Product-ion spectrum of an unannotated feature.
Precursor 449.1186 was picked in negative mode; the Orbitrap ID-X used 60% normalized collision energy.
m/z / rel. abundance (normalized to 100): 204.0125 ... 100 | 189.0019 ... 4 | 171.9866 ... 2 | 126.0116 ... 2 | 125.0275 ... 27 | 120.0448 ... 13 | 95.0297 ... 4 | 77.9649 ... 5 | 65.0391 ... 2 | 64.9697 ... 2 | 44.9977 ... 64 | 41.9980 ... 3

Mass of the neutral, [M+HCOO]- basis: 449.1186 - 44.9982 = 404.1204 Da
Formula: C20H21FN2O4S, -0.5 ppm, RDBE 11 (one of 99 candidates at 5 ppm).
Fragment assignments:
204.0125 C10H6NO2S-, loss of C11H16FNO4
120.0448 C7H6NO-, loss of C14H16FNO5S
95.0297 C6H4F-, loss of C15H18N2O6S
77.9649 NO2S-, loss of C21H22FNO4
41.9980 CNO-, loss of C20H22FNO5S; cyanate
Structure: COc1ccc(F)cc1S(=O)(=O)N1CC2CC(NC(=O)c3ccccc3)C1C2 (C20H21FN2O4S).
